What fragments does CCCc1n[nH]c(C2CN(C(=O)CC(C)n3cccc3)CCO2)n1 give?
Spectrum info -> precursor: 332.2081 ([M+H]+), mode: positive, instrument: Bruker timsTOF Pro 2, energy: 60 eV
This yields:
#1 154.099/13 = C7H12N3O+
#2 138.103/4 = C7H12N3+
#3 126.103/13 = C6H12N3+
#4 125.096/5
#5 124.075/2 = C7H10NO+
#6 97.064/5 = C6H9O+
#7 94.066/100 = C6H8N+
#8 93.058/7 = C6H7N+
#9 92.050/2 = C6H6N+
#10 78.034/13 = C5H4N+
#11 72.045/2 = C3H6NO+
Collision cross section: 173.5
